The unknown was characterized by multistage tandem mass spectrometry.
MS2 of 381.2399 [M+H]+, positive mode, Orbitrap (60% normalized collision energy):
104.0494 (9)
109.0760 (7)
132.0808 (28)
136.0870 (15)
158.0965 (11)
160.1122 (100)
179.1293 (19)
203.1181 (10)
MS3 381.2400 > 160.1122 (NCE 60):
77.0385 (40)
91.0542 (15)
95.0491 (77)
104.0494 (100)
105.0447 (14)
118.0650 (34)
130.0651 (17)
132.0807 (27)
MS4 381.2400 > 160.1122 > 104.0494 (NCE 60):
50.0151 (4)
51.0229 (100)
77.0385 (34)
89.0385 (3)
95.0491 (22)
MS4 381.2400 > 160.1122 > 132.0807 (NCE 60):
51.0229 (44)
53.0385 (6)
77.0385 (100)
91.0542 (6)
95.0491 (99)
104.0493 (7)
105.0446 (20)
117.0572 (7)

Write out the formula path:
C21H29N6O+ -(C10H15N5O)-> C11H14N+ -(C4H8)-> C7H6N+
C21H29N6O+ -(C10H15N5O)-> C11H14N+ -(C2H4)-> C9H10N+
Formula: C21H28N6O
Smiles: Cc1nccc(N2CCN(C(=O)NC3CCCN(c4ccccc4)C3)CC2)n1
